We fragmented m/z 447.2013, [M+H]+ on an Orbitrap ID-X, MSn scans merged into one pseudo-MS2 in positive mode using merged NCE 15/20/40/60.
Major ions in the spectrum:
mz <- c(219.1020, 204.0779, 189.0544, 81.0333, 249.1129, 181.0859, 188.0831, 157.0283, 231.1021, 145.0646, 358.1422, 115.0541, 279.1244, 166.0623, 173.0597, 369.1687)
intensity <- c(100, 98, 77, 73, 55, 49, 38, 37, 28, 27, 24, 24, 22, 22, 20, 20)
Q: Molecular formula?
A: C24H30O8
Q: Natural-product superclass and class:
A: Shikimates and Phenylpropanoids; Lignans; Furofuranoid lignans
Q: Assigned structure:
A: COc1cc(C2OCC3C(c4cc(OC)c(OC)c(OC)c4)OCC23)cc(OC)c1OC
Q: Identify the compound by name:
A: Yangambin
Q: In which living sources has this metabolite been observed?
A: Magnolia biondii, Artemisia arborescens, Virola elongata and 27 more
